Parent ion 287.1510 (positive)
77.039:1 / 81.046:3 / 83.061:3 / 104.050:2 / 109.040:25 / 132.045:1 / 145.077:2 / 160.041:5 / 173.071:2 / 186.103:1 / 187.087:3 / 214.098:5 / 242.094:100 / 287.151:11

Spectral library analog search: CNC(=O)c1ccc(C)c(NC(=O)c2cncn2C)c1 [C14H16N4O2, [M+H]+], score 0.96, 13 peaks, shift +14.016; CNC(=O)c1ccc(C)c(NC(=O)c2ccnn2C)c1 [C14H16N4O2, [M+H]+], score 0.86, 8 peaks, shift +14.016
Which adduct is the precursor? [M+H]+
Give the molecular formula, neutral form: C15H18N4O2
Determine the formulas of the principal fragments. 242.094 C13H12N3O2+, 214.098 C12H12N3O+, 187.087 C11H11N2O+, 160.041 C9H6NO2+, 109.040 C5H5N2O+
Annotation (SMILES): CCNC(=O)c1ccc(C)c(NC(=O)c2cncn2C)c1
Instrument: Bruker timsTOF Pro 2
Which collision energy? 20/40/60 eV combined
CCS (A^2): 169.5
